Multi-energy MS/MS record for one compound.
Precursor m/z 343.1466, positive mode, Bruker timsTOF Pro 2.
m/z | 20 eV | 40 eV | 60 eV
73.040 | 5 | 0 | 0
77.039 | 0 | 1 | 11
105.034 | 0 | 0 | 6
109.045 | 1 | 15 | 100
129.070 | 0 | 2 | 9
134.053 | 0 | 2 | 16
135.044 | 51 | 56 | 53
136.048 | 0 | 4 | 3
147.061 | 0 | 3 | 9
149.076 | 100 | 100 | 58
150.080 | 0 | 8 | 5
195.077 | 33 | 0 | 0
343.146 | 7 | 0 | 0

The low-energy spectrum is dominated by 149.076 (C10H10F+), the high-energy spectrum by 109.045 (C7H6F+).
{"adduct": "[M+H]+", "fragments": "195.077 C9H11N2O3+; 149.076 C10H10F+; 135.044 C8H7O2+; 134.053 C9H7F+; 109.045 C7H6F+", "formula": "C19H19FN2O3", "smiles": "c1cc2c(cc1CNC(=O)NC1CCCc3cc(F)ccc31)OCO2"}
